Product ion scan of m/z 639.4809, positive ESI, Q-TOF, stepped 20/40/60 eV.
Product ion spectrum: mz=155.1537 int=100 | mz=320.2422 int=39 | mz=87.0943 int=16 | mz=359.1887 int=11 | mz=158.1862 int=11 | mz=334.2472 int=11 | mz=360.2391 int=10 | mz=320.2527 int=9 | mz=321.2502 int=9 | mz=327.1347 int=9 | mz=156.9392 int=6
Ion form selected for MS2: [2M+H]+. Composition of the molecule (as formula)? C17H29N5O. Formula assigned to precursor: C34H59N10O2+. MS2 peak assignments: 320.2422 C17H30N5O+, 155.1537 C9H19N2+. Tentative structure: CC(C)Cn1cc(NC(=O)N2CCN(C3CCCC3)CC2)cn1.
